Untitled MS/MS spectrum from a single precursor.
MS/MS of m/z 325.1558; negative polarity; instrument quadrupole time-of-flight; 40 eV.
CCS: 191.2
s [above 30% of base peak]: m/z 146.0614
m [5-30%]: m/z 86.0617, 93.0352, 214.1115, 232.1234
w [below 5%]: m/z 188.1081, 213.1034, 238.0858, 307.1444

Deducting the [M-H]- adduct from the precursor gives 325.1558 + 1.0073 = 326.1631 Da.
10 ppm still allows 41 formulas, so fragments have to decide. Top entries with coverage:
C19H22N2O3 +0.1 ppm, 100%
C13H23N6O2P +3.3 ppm, 100%
C12H19FN8O2 +4.8 ppm, 100%
Candidate C19H22N2O3 preferred (+0.1 ppm, RDBE 10); candidates such as C13H23N6O2P achieve the same coverage only with more heteroatom kinds.
So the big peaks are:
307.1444 C19H19N2O2-, loss of water (H2O)
232.1234 C13H16N2O2-, loss of C6H5O
214.1115 C13H14N2O-, loss of C6H7O2
188.1081 C12H14NO-, loss of C7H7NO2
146.0614 C9H8NO-, loss of C10H13NO2
93.0352 C6H5O-, loss of C13H16N2O2
86.0617 C4H8NO-, loss of C15H13NO2
Substructures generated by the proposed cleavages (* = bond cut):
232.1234 *Cc1ccc(C(=O)NCC(C)(C)C(N)=O)cc1
188.1081 *Cc1ccc(C(=O)NCC(*)(C)C)cc1
146.0614 *CNC(=O)c1ccc(C*)cc1
93.0352 *Oc1ccccc1
Assigned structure CC(C)(CNC(=O)c1ccc(COc2ccccc2)cc1)C(N)=O; molecular formula C19H22N2O3.
